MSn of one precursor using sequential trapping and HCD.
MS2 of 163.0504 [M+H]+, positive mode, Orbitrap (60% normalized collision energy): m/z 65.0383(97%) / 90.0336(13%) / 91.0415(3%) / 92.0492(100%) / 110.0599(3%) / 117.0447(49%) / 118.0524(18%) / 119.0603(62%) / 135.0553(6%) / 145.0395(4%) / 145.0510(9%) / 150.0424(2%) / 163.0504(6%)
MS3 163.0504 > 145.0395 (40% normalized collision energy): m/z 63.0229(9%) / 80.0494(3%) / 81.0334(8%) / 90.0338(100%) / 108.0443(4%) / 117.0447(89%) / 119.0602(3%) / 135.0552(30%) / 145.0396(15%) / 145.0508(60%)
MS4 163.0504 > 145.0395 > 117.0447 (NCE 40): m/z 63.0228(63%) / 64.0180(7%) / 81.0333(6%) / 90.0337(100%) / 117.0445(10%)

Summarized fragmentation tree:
C8H7N2O2+ -(H2O)-> C8H5N2O+ -(CO)-> C7H5N2+
Molecular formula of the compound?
C8H6N2O2
Output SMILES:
c1nc2ccc(C(=O)O)cc2[nH]1
